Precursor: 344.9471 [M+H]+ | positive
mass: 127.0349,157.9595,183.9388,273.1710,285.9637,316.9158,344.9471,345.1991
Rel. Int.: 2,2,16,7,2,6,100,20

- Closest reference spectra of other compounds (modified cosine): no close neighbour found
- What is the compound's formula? C10H9BrN4OS2
- Annotate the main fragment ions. 316.9158 C8H6BrN4OS2+; 183.9388 C6H3BrNO+
- Instrument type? Orbitrap ID-X
- Which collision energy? NCE 20
